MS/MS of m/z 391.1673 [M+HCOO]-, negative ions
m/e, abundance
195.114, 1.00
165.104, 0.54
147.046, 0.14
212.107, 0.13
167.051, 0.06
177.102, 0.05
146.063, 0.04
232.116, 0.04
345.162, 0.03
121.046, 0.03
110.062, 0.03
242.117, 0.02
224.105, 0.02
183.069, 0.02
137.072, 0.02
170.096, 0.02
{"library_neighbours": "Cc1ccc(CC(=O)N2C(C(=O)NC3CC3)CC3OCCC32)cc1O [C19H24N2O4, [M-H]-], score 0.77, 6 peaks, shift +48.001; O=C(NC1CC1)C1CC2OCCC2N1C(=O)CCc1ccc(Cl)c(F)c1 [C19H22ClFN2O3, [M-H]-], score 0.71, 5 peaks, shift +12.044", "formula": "C19H23FN2O3", "rdbe": "9", "groups": "amide; benzene ring; pyrrolidine; aryl fluoride", "smiles": "O=C(NC1CC1)C1CC2OCCC2N1C(=O)CCc1ccccc1F", "instrument": "Bruker timsTOF Pro 2", "collision_energy": "40 eV", "ccs": "190.8"}
